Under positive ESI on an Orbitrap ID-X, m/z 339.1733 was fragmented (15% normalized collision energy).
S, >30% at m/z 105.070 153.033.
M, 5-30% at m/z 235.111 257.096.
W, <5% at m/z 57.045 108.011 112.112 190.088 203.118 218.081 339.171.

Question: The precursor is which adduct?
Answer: [M+H]+
Question: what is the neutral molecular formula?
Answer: C17H26N2O3S
Question: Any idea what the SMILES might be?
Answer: N(CC(=O)NC(C)c1ccccc1)(C1CCCCC1)S(C)(=O)=O
